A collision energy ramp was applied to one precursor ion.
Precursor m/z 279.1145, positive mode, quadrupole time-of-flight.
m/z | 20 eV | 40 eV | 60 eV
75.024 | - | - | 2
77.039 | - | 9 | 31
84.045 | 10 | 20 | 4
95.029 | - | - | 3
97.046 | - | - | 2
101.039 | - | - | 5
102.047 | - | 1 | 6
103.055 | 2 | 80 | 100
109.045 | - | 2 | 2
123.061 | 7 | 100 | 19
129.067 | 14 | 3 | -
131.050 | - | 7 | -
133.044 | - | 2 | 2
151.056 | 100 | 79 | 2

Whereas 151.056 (C9H8FO+) is the most intense fragment under gentle conditions, 103.055 (C8H7+) prevails under harsh ones.
1. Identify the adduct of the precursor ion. [M+H]+
2. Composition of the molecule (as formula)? C14H15FN2O3
3. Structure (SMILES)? O=C1CCC(C(=O)NC2CCOc3c(F)cccc32)N1
